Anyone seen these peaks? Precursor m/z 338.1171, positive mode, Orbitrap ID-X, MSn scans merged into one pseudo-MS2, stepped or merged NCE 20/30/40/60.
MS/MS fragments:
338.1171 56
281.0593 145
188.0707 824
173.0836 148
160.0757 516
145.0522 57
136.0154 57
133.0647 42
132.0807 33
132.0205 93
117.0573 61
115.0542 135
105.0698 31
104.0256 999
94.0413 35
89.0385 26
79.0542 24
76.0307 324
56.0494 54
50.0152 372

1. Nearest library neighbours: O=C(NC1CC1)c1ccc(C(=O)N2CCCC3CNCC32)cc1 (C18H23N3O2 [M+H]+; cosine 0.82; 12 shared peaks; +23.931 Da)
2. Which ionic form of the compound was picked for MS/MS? [M+H]+
3. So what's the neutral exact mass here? 337.1096
4. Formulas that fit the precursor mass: C15H19N3O4S (+0.6 ppm), C10H20ClN7O2S (+3.1 ppm), C18H18F3NS (-4.1 ppm); 38 CHNOPSFCl formulas within 5 ppm
5. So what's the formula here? C15H19N3O4S
6. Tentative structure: NS(=O)(=O)C1CCN(C(=O)c2ccc(C(=O)NC3CC3)cc2)C1
